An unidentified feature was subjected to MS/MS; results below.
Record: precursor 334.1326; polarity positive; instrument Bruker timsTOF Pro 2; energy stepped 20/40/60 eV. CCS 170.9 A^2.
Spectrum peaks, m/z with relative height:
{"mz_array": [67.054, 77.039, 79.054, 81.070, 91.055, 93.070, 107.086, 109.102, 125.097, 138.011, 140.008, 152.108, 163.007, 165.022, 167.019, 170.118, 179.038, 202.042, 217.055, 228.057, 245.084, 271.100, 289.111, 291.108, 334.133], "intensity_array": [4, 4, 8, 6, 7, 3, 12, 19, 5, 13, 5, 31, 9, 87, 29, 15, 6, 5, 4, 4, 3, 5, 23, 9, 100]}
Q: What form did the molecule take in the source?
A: [M+H]+
Q: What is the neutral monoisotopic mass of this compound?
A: 333.1244
Q: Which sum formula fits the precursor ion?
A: C17H21ClN3O2+
Q: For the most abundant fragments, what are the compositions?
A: 289.111 C16H18ClN2O+; 165.022 C8H6ClN2+; 152.108 C9H14NO+
Q: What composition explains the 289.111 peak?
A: C16H18ClN2O+
Q: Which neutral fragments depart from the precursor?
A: CH3NO (formamide (or NH3 + CO)) to 289.111
Q: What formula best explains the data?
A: C17H20ClN3O2
Q: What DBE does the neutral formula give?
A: 9
Q: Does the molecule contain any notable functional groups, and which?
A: amide, aniline nitrogen, nitrile, benzene ring, piperidine, aryl chloride
Q: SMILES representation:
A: N#Cc1cc(Cl)ccc1N1CCC(C2CCC(C(N)=O)O2)CC1
Q: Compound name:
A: (2R,5S)-5-[1-(4-chloro-2-cyanophenyl)piperidin-4-yl]oxolane-2-carboxamide
